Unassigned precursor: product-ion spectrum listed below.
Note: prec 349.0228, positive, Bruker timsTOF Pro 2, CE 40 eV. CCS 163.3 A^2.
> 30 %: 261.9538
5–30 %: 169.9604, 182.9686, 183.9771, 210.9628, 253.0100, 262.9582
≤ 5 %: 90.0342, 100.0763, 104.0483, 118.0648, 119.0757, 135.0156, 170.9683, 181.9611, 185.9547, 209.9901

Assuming [M+H]+, subtracting the adduct gives 349.0228 - 1.0073 = 348.0155 Da for the neutral.
Elemental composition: C12H17BrN2O3S, +3.4 ppm, RDBE 5.
Taking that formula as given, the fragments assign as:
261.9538 C8H9BrNO2S+, loss of C4H9NO
253.0100 C11H12BrNO+, loss of CH6NO2S
183.9771 C7H7BrN+, loss of C5H11NO3S
182.9686 C7H6BrN+, loss of C5H12NO3S
169.9604 C6H5BrN+, loss of C6H13NO3S
Cleaved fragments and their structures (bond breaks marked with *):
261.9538 *CNc1c(Br)cccc1S(C)(=O)=O
253.0100 *C(=O)C(C)(C)CNc1c(*)cccc1Br
183.9771 *CNc1c(*)cccc1Br
182.9686 *CNc1c(*)cccc1Br
Best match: CC(C)(CNc1c(Br)cccc1S(C)(=O)=O)C(N)=O [C12H17BrN2O3S]
